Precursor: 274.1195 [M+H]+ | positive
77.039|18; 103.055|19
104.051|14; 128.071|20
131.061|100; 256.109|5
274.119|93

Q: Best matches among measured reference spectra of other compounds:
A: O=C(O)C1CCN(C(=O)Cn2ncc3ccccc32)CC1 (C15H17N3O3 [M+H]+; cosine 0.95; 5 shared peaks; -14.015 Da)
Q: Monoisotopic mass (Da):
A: 273.1113
Q: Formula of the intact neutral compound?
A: C14H15N3O3
Q: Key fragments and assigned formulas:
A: 256.109 C14H14N3O2+; 131.061 C8H7N2+; 128.071 C6H10NO2+; 77.039 C6H5+
Q: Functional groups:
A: carboxylic acid; amide; benzene ring; pyrrolidine; pyrazole
Q: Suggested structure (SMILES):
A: O=C(O)C1CCN(C(=O)Cn2ncc3ccccc32)C1
Q: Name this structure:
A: 1-[2-(1H-indazol-1-yl)acetyl]pyrrolidine-3-carboxylic acid
Q: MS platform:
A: Bruker timsTOF Pro 2
Q: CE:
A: stepped 20/40/60 eV
Q: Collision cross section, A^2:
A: 161.9
